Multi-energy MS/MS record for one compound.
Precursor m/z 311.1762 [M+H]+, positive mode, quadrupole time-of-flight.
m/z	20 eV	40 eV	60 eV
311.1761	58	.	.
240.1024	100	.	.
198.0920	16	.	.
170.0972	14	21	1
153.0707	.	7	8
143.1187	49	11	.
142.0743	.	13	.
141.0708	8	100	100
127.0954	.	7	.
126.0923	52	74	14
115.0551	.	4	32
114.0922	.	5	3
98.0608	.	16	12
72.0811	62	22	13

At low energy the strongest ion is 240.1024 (C15H14NO2+), but at high energy 141.0708 (C11H9+) outgrows it.
fragments: 240.1024 C15H14NO2+, 198.0920 C13H12NO+, 170.0972 C12H12N+, 143.1187 C7H15N2O+, 141.0708 C11H9+, 126.0923 C7H12NO+, 98.0608 C5H8NO+, 72.0811 C4H10N+
formula: C19H22N2O2
smiles: O=C(Cc1ccc2ccccc2c1)NCCC(=O)N1CCCC1
name: 2-(naphthalen-2-yl)-N-[3-oxo-3-(pyrrolidin-1-yl)propyl]acetamide
